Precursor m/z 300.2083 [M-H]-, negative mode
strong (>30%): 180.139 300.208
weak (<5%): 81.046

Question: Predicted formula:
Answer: C18H27N3O
Question: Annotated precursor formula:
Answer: C18H26N3O-
Question: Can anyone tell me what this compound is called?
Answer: N-(4,5,6,7-tetrahydro-1H-indazol-5-yl)-decahydronaphthalene-1-carboxamide
Question: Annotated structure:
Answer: O=C(NC1CCc2[nH]ncc2C1)C1CCCC2CCCCC21
Question: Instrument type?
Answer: Bruker timsTOF Pro 2
Question: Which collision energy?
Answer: 40 eV
Question: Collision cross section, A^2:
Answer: 181.2
